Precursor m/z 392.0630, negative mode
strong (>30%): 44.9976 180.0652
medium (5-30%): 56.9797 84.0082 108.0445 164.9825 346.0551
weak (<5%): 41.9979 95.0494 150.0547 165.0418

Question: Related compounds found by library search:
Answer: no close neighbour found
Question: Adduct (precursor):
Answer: [M+HCOO]-
Question: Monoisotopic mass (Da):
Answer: 347.0650
Question: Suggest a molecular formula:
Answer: C17H17NO3S2
Question: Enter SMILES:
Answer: Cc1cc(C(=O)NCC(O)c2ccc(-c3cccs3)s2)c(C)o1
Question: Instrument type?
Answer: Orbitrap ID-X
Question: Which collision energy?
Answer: NCE 15/20/60 merged
